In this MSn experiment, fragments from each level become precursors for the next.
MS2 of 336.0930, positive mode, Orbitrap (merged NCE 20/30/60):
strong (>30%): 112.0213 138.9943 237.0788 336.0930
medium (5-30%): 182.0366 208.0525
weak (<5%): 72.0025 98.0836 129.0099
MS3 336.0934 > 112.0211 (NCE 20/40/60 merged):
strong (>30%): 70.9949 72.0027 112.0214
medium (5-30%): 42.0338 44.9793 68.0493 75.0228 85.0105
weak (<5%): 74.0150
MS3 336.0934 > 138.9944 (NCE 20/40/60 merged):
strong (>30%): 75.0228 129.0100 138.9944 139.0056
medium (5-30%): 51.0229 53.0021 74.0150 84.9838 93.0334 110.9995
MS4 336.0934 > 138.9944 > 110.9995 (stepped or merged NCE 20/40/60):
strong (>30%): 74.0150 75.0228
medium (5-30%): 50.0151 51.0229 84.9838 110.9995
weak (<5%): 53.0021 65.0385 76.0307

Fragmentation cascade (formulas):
C16H19ClN3OS+ -(C11H13ClN2O)-> C5H6NS+
C16H19ClN3OS+ -(C9H15N3S)-> C7H4ClO+ -(CO)-> C6H4Cl+
- Fragmented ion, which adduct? [M+H]+
- Candidate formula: C16H18ClN3OS
- Structure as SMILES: Cc1csc(CN2CCN(C(=O)c3cccc(Cl)c3)CC2)n1
